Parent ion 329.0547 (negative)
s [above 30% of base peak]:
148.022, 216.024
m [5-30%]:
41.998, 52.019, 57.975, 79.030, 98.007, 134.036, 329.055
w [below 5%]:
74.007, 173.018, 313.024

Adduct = [M-H]-
Candidate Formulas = C11H15Cl2F3N4 (-1.8 ppm), C7H7F5N8O2 (+2.3 ppm), C15H14N4OS2 (+3.3 ppm), C8H15ClF4N2O5 (+4.3 ppm); 52 CHNOPSFCl formulas within 5 ppm
Formula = C15H14N4OS2
Fragments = 148.022 C8H6NS-, 134.036 C6H4N3O-, 79.030 C4H3N2-, 41.998 CNO-
Diagnostic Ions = 41.998 = cyanate
Groups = amide, thioether, benzene ring, pyrazole, thiazole
Smiles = Cc1nc2ccc(C(=O)Nc3c4c(nn3C)CSC4)cc2s1
Instrument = Orbitrap ID-X
Collision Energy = NCE 60
